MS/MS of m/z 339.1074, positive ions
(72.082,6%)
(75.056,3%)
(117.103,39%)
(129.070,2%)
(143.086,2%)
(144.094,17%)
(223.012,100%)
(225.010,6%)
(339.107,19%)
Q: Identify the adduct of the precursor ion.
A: [M+H]+
Q: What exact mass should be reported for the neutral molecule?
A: 338.0994
Q: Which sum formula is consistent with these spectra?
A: C16H23BrN2O
Q: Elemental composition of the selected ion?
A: C16H24BrN2O+
Q: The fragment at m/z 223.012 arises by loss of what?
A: C5H12N2O
Q: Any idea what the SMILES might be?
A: c1cc(Br)cc2c1C(NC(=O)CNC(C)C)CCCC2
Q: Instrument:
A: Bruker timsTOF Pro 2
Q: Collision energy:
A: 20 eV
Q: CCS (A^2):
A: 181.5
